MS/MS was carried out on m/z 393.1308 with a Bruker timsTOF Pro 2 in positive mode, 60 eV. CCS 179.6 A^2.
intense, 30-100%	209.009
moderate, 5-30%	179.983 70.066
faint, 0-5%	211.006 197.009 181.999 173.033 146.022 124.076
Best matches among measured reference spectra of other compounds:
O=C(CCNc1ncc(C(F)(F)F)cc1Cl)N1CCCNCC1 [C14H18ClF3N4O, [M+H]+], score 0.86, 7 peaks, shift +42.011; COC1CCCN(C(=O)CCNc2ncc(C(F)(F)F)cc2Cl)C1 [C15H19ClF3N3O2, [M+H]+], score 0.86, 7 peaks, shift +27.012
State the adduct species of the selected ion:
[M+H]+
Assigned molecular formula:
C16H20ClF3N4O2
Structural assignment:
CN(C)C(=O)C1CCCN1C(=O)CCNc1ncc(C(F)(F)F)cc1Cl
